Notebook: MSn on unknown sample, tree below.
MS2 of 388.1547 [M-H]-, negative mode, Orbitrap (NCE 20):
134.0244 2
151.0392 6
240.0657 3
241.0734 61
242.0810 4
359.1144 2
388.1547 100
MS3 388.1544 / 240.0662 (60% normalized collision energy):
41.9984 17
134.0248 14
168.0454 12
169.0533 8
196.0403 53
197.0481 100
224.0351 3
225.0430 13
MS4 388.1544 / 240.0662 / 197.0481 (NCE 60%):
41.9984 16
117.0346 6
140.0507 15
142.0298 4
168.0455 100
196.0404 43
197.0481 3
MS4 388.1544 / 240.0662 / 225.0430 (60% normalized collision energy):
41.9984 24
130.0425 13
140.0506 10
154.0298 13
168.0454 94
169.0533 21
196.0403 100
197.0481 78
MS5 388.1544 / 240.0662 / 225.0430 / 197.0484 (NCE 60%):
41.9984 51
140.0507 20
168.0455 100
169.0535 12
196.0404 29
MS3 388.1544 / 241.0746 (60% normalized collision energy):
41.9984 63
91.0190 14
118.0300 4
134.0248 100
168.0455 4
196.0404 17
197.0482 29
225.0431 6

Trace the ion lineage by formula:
C24H22NO4-, minus C10H12O gives C14H10NO3-, minus C2H3O gives C12H7NO2-
C24H22NO4-, minus C10H12O gives C14H10NO3-, minus CH3 gives C13H7NO3-, minus CO gives C12H7NO2-
C24H22NO4-, minus C10H11O gives C14H11NO3-
- Formula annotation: C24H23NO4
- Proposed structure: CCC(Oc1cccc(NC(=O)c2cccc(OC)c2)c1)C(=O)c1ccccc1
